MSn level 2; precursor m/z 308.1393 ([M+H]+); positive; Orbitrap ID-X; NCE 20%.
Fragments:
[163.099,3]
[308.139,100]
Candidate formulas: C18H17N3O2 (-0.2 ppm), C10H18F5N3O2 (+0.3 ppm), C15H18FN3O3 (-3.9 ppm), C11H14FN9O (+4.8 ppm); 17 CHNOPSFCl formulas within 5 ppm. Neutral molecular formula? C18H17N3O2. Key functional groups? benzene ring; pyridine. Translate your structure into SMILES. c1ccccc1C(c1nc(-c2ccn(C)c(=O)c2)no1)C1CC1.
